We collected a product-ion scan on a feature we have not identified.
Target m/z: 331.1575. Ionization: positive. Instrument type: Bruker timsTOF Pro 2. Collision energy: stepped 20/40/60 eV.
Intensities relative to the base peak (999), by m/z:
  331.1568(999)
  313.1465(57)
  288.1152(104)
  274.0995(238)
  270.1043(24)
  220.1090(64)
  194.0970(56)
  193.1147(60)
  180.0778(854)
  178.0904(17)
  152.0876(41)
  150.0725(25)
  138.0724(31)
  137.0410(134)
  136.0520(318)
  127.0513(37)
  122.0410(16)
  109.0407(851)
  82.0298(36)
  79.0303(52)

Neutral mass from [M+H]+: 331.1575 - 1.0073 = 330.1502 Da.
Filtering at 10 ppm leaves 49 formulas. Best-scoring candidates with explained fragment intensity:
C14H20F2N4O3 -0.4 ppm, 90%
C17H19FN4O2 +3.1 ppm, 100%
C12H20ClFN8 +5.7 ppm, 96%
Fragment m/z 313.1465 (C17H18FN4O+) is derivable from C17H19FN4O2 only; C12H20ClFN8 lacks the atoms for it.
C17H19FN4O2 accounts for the largest share of fragment intensity and is selected (+3.1 ppm, RDBE 10).
What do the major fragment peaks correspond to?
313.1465 C17H18FN4O+, loss of water (H2O)
288.1152 C15H15FN3O2+, loss of C2H5N
274.0995 C14H13FN3O2+, loss of C3H7N
220.1090 C11H14N3O2+, loss of C6H6FN
193.1147 C11H14FN2+, loss of C6H6N2O2
180.0778 C8H10N3O2+, loss of C9H10FN
152.0876 C9H11FN+, loss of C8H9N3O2
Formula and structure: C17H19FN4O2; COc1cncc(C(=O)N2CCN(c3cccc(F)c3)CC2C)n1
